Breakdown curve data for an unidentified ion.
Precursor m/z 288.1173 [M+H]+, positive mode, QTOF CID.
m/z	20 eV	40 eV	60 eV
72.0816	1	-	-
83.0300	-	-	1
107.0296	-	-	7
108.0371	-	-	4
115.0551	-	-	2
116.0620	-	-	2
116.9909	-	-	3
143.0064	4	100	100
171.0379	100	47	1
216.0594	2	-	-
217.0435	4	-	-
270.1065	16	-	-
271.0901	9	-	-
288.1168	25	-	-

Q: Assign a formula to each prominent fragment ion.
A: 270.1065 C14H18ClFNO+, 171.0379 C9H9ClF+
Q: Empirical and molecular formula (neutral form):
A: C14H19ClFNO2
Q: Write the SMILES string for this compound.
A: CC(CCO)NC(=O)C(C)(C)c1ccc(Cl)cc1F
